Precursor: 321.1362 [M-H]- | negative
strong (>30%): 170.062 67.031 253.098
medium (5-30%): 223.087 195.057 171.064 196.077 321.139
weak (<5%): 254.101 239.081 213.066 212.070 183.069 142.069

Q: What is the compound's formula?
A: C18H18N4O2
Q: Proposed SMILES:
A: CC(Cn1ccnc1)NC(=O)c1ccc(-c2ccccc2)[nH]c1=O
Q: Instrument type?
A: Bruker timsTOF Pro 2
Q: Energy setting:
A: 40 eV
Q: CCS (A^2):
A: 184.0
